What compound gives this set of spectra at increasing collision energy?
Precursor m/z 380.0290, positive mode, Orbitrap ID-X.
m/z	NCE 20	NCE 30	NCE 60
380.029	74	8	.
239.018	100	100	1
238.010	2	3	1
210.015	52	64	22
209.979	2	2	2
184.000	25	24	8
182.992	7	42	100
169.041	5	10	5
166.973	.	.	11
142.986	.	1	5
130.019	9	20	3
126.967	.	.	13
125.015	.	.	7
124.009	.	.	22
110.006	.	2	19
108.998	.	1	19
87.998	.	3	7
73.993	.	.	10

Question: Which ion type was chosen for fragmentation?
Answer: [M+H]+
Question: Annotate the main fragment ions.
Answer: 210.015 C8H8N3S2+, 184.000 C6H6N3S2+, 166.973 C6H3N2S2+
Question: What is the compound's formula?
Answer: C16H14ClN3O2S2
Question: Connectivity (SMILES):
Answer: Clc1ccc(OC(C)C(=O)Nc2nnc(-c3cccs3)s2)c(C)c1
